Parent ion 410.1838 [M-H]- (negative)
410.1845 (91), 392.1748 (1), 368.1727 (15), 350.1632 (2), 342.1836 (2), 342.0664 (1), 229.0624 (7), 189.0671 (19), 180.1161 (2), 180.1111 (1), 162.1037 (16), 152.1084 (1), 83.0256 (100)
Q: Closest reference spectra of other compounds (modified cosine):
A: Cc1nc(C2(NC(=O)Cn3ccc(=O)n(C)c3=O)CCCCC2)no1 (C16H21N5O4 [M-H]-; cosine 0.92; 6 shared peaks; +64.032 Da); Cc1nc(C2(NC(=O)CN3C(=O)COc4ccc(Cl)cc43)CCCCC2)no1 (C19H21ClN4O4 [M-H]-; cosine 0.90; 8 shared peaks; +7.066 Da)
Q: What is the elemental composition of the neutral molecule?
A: C21H25N5O4
Q: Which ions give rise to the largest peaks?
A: 368.1727 C19H22N5O3-, 229.0624 C12H9N2O3-, 189.0671 C10H9N2O2-, 162.1037 C9H12N3-, 83.0256 C3H3N2O-
Q: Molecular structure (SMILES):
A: CCn1c(=O)c2ccccc2n(CC(=O)NC2(c3noc(C)n3)CCCCC2)c1=O
Q: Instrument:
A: Bruker timsTOF Pro 2
Q: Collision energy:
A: 20 eV
Q: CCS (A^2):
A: 195.9
